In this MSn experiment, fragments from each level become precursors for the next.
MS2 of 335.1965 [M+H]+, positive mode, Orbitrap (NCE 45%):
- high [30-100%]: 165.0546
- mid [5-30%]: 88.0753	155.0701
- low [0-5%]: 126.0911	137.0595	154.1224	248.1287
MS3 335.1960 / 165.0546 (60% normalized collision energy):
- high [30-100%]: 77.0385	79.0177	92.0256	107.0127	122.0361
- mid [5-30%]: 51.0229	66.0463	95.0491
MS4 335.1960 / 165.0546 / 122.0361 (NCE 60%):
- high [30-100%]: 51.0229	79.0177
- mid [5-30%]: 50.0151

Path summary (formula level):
C18H27N2O4+, minus C9H18N2O gives C9H9O3+, minus C2H3O gives C7H6O2+
Question: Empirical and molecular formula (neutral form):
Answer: C18H26N2O4
Question: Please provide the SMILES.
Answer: COc1cc(OC)cc(C(=O)NCC2(N3CCOCC3)CCC2)c1
